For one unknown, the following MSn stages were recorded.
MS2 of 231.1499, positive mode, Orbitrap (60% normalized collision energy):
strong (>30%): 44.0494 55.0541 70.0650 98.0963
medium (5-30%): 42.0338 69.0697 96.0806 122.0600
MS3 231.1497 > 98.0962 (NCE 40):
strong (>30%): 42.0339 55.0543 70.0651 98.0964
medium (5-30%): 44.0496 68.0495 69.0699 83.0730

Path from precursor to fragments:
C14H19N2O+ -(C8H7NO)-> C6H12N+
- State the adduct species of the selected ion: [M+H]+
- What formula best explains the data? C14H18N2O
- Which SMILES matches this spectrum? c1cc(O)cc2c(C3CCN(C)CC3)c[nH]c12
